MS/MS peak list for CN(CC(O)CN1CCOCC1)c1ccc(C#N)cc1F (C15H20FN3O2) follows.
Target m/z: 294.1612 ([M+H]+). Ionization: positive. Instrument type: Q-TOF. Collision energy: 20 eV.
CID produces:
100.0763 180 C5H10NO+
144.1026 999 C7H14NO2+
163.0676 140 C9H8FN2+
207.0936 146 C11H12FN2O+
294.1615 924 C15H21FN3O2+
